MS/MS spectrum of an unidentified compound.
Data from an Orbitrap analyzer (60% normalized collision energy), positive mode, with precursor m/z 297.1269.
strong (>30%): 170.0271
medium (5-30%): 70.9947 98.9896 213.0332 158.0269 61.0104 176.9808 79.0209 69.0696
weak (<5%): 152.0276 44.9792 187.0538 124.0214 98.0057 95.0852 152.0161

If [M+H]+ is correct, the neutral compound is 297.1269 - 1.0073 = 296.1196 Da.
Note: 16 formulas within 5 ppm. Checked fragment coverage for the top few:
C12H14F2N6O -0.3 ppm, 61%
C14H20N2O3S +0.5 ppm, 95%
C9H21ClN6OS +3.4 ppm, 89%
C15H13FN6 +3.5 ppm, 56%
C8H21N6O2PS +4.0 ppm, 90%
Checked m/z 213.0332 again - fits C8H9N2O3S+ under C14H20N2O3S, nothing fits under C8H21N6O2PS.
Fragment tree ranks C14H20N2O3S first (+0.5 ppm, RDBE 6).
Main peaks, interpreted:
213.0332 C8H9N2O3S+, loss of C6H12
170.0271 C7H8NO2S+, loss of C7H13NO
158.0269 C6H8NO2S+, loss of C8H13NO
69.0696 C5H9+, loss of C9H12N2O3S
Putative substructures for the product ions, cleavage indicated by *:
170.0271 *Cc1nc(C(=O)OC)c(C)s1
158.0269 *c1nc(C(=O)OC)c(C)s1
69.0696 *C(C)C1CC1
Identity: methyl 2-[2-(2-cyclopropylpropanamido)ethyl]-5-methyl-1,3-thiazole-4-carboxylate, C14H20N2O3S, structure COC(=O)c1nc(CCNC(=O)C(C)C2CC2)sc1C.
